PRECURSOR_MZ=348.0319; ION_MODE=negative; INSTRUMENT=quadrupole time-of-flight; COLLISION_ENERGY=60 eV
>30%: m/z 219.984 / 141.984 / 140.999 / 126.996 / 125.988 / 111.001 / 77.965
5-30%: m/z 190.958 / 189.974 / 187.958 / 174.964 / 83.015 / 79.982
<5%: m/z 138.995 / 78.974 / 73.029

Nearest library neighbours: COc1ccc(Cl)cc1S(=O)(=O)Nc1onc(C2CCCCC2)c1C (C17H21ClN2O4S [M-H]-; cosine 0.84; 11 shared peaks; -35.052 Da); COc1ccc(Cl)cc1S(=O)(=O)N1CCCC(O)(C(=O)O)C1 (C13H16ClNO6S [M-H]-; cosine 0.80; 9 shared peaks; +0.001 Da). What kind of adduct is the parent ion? [M-H]-. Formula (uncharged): C13H16ClNO6S. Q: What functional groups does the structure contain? carboxylic acid; methoxy; sulfonamide; benzene ring; morpholine; aryl chloride. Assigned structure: COc1cc(Cl)ccc1S(=O)(=O)N1CCOC(CC(=O)O)C1.
